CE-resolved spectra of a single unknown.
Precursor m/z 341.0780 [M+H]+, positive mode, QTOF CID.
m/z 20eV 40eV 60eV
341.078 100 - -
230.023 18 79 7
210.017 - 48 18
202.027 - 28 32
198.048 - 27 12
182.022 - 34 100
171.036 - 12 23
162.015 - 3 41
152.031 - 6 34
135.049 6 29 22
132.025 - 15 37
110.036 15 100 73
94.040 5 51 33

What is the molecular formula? C13H8F4N6O
Top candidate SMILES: O=C(Nc1cn[nH]c1)c1nnn(-c2cccc(F)c2)c1C(F)(F)F
Can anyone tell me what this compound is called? 1-(3-fluorophenyl)-N-(1H-pyrazol-4-yl)-5-(trifluoromethyl)-1H-1,2,3-triazole-4-carboxamide
